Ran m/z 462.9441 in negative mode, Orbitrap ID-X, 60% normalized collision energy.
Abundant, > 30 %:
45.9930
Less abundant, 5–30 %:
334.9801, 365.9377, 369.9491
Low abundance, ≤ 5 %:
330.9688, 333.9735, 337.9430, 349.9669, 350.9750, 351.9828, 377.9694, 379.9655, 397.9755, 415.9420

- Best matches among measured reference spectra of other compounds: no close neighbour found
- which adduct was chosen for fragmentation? [M-H]-
- Possible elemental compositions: C13H4Cl2F6N4O4 (0.0 ppm), C19HF5N2O5S (-2.7 ppm), C13H15Cl2O10PS (+2.8 ppm), C17H4ClF3N6OS2 (-3.2 ppm), C16H5ClF4N2O6S (+4.5 ppm); 169 CHNOPSFCl formulas within 5 ppm
- Best-fit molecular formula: C13H4Cl2F6N4O4
- What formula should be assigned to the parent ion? C13H3Cl2F6N4O4-
- What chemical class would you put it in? Trifluoromethylbenzenes
- Which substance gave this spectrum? Fluazinam
- Annotated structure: O=[N+]([O-])c1cc(C(F)(F)F)c(Cl)c([N+](=O)[O-])c1Nc1ncc(C(F)(F)F)cc1Cl
